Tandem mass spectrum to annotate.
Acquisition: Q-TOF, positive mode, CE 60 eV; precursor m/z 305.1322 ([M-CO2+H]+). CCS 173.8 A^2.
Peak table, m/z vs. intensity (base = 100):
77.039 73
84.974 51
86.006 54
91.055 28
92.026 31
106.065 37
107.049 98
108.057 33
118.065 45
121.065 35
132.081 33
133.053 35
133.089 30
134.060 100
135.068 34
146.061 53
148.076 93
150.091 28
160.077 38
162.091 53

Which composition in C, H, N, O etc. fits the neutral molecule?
C17H20N2O4S
Translate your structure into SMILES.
CCOc1ccc(CN(C)S(=O)(=O)c2ccc(C(N)=O)cc2)cc1
